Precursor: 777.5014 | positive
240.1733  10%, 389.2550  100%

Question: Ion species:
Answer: [2M+H]+
Question: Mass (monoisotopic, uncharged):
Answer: 388.2474
Question: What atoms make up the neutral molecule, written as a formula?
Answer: C21H32N4O3
Question: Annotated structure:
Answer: Cc1ccc(C)c(NC(=O)C(C)N2CCN(CC(=O)N3CCOCC3)CC2)c1
Question: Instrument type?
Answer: Bruker timsTOF Pro 2
Question: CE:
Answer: 40 eV
Question: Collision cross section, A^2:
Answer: 282.5
